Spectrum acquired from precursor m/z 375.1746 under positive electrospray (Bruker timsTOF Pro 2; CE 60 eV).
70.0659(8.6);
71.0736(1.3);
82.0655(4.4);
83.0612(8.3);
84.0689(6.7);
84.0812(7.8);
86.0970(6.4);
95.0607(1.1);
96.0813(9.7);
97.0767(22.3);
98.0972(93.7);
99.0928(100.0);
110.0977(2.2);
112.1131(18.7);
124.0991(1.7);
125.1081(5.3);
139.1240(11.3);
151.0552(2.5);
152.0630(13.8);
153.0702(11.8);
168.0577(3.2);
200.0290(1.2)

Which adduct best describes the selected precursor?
[M+H]+
Top-ranked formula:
C20H26N2O3S
Formula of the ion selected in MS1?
C20H27N2O3S+
Fragment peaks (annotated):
152.0630 C12H8+, 112.1131 C7H14N+, 99.0928 C5H11N2+, 98.0972 C6H12N+, 97.0767 C5H9N2+
Compound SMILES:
CC(C)(O)CN1CCN(S(=O)(=O)c2ccccc2-c2ccccc2)CC1
